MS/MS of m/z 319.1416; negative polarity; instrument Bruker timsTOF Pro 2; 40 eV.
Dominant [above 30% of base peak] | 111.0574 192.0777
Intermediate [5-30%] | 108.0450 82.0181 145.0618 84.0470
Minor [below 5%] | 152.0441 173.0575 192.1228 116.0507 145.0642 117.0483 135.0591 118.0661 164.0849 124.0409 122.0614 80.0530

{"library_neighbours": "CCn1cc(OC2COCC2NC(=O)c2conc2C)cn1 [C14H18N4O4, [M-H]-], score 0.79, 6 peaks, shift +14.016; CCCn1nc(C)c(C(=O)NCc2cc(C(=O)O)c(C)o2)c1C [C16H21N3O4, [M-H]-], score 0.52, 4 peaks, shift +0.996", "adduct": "[M-H]-", "formula": "C15H20N4O4", "fragments": "117.0483 C7H5N2-; 111.0574 C5H7N2O-; 84.0470 C4H6NO-; 82.0181 C3H2N2O-", "groups": "amide, pyrazole", "smiles": "CCc1nocc1C(=O)NC1COCC1Oc1cnn(CC)c1"}
